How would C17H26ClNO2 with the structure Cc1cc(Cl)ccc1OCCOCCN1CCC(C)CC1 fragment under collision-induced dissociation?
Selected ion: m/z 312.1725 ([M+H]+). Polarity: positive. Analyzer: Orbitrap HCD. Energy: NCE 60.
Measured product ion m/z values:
MAJOR (>30%) | 55.054 [C4H7+],58.065 [C3H8N+],69.069 [C5H9+],84.080 [C5H10N+],98.096 [C6H12N+],112.112 [C7H14N+],126.127 [C8H16N+]
